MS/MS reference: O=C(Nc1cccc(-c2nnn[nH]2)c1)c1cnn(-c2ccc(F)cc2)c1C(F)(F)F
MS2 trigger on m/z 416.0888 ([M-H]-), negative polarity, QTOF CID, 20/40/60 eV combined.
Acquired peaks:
strong (>30%): 416.0894 388.0825
medium (5-30%): 290.0721 266.0544 289.0654 229.0391 235.0674 226.0420 159.0355 205.0220 313.0591 320.0627
CCS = 213.5
